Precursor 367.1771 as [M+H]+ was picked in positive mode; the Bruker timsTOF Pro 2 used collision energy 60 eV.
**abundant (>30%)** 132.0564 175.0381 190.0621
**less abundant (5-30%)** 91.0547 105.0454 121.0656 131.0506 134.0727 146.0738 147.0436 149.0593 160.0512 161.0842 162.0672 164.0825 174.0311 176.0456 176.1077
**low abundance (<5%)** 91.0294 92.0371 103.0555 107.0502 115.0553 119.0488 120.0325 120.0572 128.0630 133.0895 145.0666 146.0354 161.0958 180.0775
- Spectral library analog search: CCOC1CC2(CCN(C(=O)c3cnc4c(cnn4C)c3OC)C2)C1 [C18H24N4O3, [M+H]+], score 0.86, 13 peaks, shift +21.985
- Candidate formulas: C20H22N4O3 (+1.7 ppm), C20H30O2S2 (+3.0 ppm), C16H26F3N2O2P (+3.9 ppm), C19H26O7 (+5.4 ppm), C20H22F4N2 (-5.7 ppm); 65 CHNOPSFCl formulas within 10 ppm
- what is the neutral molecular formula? C20H22N4O3
- Formula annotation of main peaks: 190.0621 C9H8N3O2+, 174.0311 C8H4N3O2+, 162.0672 C8H8N3O+, 147.0436 C9H7O2+, 132.0564 C7H6N3+
- Signature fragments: 91.0547 = benzyl/tropylium
- SMILES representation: COc1ccc(C2CCCN2C(=O)c2cnc3c(cnn3C)c2OC)cc1
